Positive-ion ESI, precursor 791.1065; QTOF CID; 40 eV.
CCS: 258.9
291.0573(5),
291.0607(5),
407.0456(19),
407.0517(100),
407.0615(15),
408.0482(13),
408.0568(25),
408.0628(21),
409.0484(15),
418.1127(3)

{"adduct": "[2M+Na]+", "formula": "C19H16N2O3S2"}
